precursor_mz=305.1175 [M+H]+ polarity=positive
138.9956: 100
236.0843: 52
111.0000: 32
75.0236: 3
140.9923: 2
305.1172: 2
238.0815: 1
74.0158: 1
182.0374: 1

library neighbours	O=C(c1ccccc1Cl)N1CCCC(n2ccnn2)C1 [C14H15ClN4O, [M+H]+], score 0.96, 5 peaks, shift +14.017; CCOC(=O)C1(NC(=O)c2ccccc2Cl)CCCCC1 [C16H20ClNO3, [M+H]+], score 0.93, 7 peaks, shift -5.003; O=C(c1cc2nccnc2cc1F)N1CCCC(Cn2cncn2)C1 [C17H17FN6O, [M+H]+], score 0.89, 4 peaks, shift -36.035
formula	C15H17ClN4O
fragments	236.0843 C13H15ClNO+, 138.9956 C7H4ClO+, 111.0000 C6H4Cl+, 75.0236 C6H3+
smiles	C1CN(C(=O)c2ccccc2Cl)CCCC1n1ccnn1
instrument	Bruker timsTOF Pro 2
collision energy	stepped 20/40/60 eV
